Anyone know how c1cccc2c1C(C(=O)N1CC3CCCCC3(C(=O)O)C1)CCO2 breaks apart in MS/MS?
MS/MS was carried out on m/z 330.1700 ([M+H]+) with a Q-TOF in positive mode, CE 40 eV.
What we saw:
170.118,112
152.107,38
133.065,1000
124.113,531
105.071,331
95.086,27
79.054,21
Collision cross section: 176.7
